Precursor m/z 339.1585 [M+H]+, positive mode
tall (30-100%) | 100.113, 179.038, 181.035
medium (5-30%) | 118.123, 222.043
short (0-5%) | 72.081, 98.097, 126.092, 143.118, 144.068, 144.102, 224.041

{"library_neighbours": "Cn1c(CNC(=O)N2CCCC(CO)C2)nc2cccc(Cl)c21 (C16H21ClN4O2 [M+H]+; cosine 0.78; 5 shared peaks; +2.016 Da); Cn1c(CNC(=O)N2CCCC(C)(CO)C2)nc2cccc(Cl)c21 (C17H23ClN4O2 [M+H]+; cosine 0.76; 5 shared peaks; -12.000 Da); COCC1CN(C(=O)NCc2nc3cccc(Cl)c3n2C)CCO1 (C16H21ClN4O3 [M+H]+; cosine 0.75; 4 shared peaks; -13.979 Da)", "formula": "C16H23ClN4O2", "precursor_ion": "C16H24ClN4O2+", "smiles": "CCN(CC(C)(C)O)C(=O)NC(C)c1nc2cc(Cl)ccc2[nH]1", "instrument": "Bruker timsTOF Pro 2", "collision_energy": "40 eV", "ccs": "184.2"}
